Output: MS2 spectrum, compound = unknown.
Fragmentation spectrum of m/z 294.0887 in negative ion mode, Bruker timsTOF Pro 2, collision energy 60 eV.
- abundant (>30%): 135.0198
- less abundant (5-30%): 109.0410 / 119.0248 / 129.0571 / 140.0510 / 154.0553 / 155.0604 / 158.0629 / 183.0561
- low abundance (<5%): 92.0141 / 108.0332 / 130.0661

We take [M-H]-, so the intact neutral weighs 294.0887 + 1.0073 = 295.0960 Da.
Tolerance 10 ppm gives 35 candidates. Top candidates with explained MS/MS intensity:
C16H13N3O3 +1.0 ppm, 100%
C13H14FN3O4 -2.9 ppm, 100%
C11H14ClN7O +3.9 ppm, 96%
C9H10FN9O2 +6.2 ppm, 100%
Equal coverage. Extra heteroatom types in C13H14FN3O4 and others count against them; C16H13N3O3 stands (+1.0 ppm, RDBE 12).
Main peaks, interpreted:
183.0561 C11H7N2O-, loss of C5H5NO2
158.0629 C10H8NO-, loss of C6H4N2O2
155.0604 C10H7N2-, loss of C6H5NO3
154.0553 C10H6N2-, loss of C6H6NO3
140.0510 C10H6N-, loss of C6H6N2O3
135.0198 C6H3N2O2-, loss of C10H9NO
130.0661 C9H8N-, loss of C7H4N2O3
119.0248 C6H3N2O-, loss of C10H9NO2
109.0410 C5H5N2O-, loss of C11H7NO2
Assign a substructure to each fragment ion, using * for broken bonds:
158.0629 *c1ccc(-c2ccco2)nc1C
135.0198 *C(=O)Nc1ncccc1O
119.0248 *C(=O)Nc1ncccc1*
109.0410 *Nc1ncccc1O
The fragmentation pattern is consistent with c1cc(C(=O)Nc2ncccc2O)c(C)nc1-c1ccco1, formula C16H13N3O3.
